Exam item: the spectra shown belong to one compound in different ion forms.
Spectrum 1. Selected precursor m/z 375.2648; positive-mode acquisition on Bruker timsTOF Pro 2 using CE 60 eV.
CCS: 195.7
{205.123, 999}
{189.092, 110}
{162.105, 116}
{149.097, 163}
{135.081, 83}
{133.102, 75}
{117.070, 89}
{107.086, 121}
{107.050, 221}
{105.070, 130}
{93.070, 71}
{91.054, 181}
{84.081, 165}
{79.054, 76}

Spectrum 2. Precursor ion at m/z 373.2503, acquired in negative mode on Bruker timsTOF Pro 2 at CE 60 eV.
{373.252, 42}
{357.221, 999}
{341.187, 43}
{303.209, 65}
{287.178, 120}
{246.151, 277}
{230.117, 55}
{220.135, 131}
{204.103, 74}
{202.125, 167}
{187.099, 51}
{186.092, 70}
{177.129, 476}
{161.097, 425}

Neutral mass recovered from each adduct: 374.2575 from 375.2648 as [M+H]+, 374.2576 from 373.2503 as [M-H]-.
{"formula": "C22H34N2O3", "fragments": "from the [M+H]+ precursor, 205.123 C13H17O2+, 107.050 C7H7O+, 105.070 C8H9+, 91.054 C7H7+, 84.081 C5H10N+", "smiles": "CC(C)C(=O)N1CCC(NC(=O)c2cc(C(C)C)cc(C(C)C)c2O)CC1"}
